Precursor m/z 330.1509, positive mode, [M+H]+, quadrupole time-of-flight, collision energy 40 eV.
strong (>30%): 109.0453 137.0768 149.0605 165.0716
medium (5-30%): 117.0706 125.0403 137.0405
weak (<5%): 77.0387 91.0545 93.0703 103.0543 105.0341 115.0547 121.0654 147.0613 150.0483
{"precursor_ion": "C19H21FNO3+", "diagnostic_ions": "109.0453 = fluorobenzyl; 91.0545 = benzyl/tropylium; 77.0387 = phenyl", "formula": "C19H20FNO3", "smiles": "N(Cc1cccc2c1OCCO2)C1CCCOc2ccc(F)cc21"}
